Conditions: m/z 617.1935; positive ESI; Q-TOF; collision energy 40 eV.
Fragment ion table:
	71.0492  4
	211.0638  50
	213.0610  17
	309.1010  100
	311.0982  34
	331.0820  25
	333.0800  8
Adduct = [2M+H]+
Neutral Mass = 308.0928
Formula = C15H17ClN2O3
Fragments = 211.0638 C10H12ClN2O+; 71.0492 C4H7O+
Name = N-[3-chloro-4-(2-oxopyrrolidin-1-yl)phenyl]oxolane-2-carboxamide
Smiles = O=C(Nc1ccc(N2CCCC2=O)c(Cl)c1)C1CCCO1
